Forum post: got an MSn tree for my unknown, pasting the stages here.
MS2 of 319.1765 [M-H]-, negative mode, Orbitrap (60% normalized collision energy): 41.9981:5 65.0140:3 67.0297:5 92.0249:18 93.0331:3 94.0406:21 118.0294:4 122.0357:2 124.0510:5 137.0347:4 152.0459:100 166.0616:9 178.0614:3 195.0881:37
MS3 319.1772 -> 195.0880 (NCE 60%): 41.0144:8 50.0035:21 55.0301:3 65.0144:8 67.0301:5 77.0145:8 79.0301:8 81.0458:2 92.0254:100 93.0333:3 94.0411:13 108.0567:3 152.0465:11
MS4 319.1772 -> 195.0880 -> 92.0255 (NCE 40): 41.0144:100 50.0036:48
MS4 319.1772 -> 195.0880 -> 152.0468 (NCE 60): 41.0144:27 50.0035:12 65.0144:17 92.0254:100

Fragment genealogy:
C16H23N4O3- -(C8H12O)-> C8H11N4O2- -(C4H9NO2)-> C4H2N3-
C16H23N4O3- -(C8H12O)-> C8H11N4O2- -(C2H5N)-> C6H6N3O2-
formula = C16H24N4O3
smiles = COC(=O)c1nccc(NCCNC(=O)CC2CCCCC2)n1
